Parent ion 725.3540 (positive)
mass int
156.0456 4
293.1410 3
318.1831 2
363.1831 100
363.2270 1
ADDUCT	[2M+H]+
FORMULA	C21H22N4O2
SMILES	CC(C)c1nnc(C23CCC2CCN3C(=O)c2cnc3ccccc3c2)o1
INSTRUMENT	Bruker timsTOF Pro 2
COLLISION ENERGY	40 eV
CCS	264.9
